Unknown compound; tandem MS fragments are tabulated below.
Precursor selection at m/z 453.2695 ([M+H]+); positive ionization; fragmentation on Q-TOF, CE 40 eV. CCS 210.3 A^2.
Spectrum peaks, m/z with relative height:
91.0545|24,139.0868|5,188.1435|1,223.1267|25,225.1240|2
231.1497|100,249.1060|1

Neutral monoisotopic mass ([M+H]+): 453.2695 - 1.0073 = 452.2622 Da
Formula: C26H36N4OS, +2.7 ppm, RDBE 11 (one of 92 candidates at 10 ppm).
Main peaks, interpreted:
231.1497 C14H19N2O+, loss of C12H18N2S
223.1267 C12H19N2S+, loss of C14H18N2O
139.0868 C7H11N2O+, loss of C19H26N2S
91.0545 C7H7+, loss of C19H30N4OS; benzyl/tropylium
Fragment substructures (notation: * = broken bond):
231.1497 *C(=O)NC(C)C1CCN(Cc2ccccc2)C1
223.1267 *N1CCC(c2nc3c(s2)CCCC3)CC1
139.0868 *C(=O)NC(C)C1CCN(*)C1
91.0545 *Cc1ccccc1
Identification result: N-[1-(1-benzylpyrrolidin-3-yl)ethyl]-4-(4,5,6,7-tetrahydro-1,3-benzothiazol-2-yl)piperidine-1-carboxamide (C26H36N4OS) with SMILES CC(NC(=O)N1CCC(c2nc3c(s2)CCCC3)CC1)C1CCN(Cc2ccccc2)C1.
